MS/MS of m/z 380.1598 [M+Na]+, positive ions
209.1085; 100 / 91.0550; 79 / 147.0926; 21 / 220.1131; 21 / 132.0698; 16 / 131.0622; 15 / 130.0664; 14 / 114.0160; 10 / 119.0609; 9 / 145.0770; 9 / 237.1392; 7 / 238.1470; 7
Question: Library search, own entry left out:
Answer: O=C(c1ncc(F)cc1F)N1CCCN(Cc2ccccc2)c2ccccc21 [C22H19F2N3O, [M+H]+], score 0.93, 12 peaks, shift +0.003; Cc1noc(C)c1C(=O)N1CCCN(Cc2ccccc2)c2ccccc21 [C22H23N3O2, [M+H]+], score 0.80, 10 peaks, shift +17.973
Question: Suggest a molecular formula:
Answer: C19H23N3O4
Question: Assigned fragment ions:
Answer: 209.1085 C14H13N2+, 147.0926 C9H11N2+, 91.0550 C7H7+
Question: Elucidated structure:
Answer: NC(=O)C12CCOCC1CN(C(=O)CN1CCc3ccccc3C1=O)C2
Question: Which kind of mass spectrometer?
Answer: Bruker timsTOF Pro 2
Question: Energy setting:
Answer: 60 eV
Question: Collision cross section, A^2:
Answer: 180.6
